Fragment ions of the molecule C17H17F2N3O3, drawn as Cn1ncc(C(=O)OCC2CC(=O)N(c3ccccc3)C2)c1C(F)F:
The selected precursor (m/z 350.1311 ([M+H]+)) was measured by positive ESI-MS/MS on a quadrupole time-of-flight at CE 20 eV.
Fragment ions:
350.132 (42), 310.119 (999), 280.109 (51), 266.129 (47), 252.114 (148), 214.098 (25), 174.092 (42), 159.037 (61), 106.066 (20)
